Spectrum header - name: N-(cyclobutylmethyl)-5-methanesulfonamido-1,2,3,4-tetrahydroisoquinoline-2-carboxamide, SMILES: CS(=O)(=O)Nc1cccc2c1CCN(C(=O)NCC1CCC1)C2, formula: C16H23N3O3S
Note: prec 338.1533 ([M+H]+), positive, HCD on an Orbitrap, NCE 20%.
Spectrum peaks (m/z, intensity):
strong (>30%): 227.085 [C10H15N2O2S+]
medium (5-30%): 130.065 [C9H8N+] 148.100 [C9H12N2+] 271.075 338.153 [C16H24N3O3S+]
weak (<5%): 174.079 [C10H10N2O+] 210.059 [C10H12NO2S+] 253.064 [C11H13N2O3S+]
